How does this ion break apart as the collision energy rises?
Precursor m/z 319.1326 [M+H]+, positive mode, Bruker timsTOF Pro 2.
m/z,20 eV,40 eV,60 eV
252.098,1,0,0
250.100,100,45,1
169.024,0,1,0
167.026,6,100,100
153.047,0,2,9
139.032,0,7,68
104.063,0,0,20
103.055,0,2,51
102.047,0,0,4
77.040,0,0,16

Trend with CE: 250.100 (C14H17ClNO+) dominant early, 167.026 (C9H8ClO+) dominant late.
Formula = C16H19ClN4O
Smiles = Cc1cc(Cl)c(C(=O)N2CCCC2Cn2ccnn2)cc1C
Name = 1-{[(2S)-1-(2-chloro-4,5-dimethylbenzoyl)pyrrolidin-2-yl]methyl}-1H-1,2,3-triazole
